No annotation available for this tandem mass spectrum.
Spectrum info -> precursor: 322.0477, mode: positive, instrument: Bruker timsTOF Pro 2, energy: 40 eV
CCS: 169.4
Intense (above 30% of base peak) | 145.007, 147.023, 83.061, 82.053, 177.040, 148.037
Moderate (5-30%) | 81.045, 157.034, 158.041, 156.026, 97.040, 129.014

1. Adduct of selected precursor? [M+H]+
2. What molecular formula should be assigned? C11H10F3N3O3S
3. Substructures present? phenol, aniline nitrogen, sulfonamide, benzene ring, pyrazole, trifluoromethyl
4. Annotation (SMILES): Cc1[nH]ncc1S(=O)(=O)Nc1cc(C(F)(F)F)ccc1O
